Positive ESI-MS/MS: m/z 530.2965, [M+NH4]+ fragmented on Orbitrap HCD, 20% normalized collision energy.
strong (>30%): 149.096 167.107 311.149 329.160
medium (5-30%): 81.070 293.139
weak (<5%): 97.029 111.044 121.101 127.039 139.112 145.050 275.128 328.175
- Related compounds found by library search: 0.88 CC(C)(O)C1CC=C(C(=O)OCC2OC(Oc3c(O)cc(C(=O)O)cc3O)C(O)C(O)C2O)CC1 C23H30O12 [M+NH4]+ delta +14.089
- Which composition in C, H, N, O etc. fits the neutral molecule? C26H40O10
- Can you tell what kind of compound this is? Saccharolipids
- Assign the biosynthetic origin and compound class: Terpenoids; Sesquiterpenoids; Germacrane sesquiterpenoids
- Translate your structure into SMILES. OC(C)(C)C1CC=C(C(=O)OC2OC(COC(=O)C3=CCC(C(C)(C)O)CC3)C(O)C(O)C2O)CC1
- Assigned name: Cuniloside B
- Natural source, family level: Myrtaceae
